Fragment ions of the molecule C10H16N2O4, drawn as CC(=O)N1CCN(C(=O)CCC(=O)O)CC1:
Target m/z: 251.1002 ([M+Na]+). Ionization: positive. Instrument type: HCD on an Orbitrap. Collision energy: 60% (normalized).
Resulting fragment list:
175.048,100
130.065,44
131.072,18
127.035,14
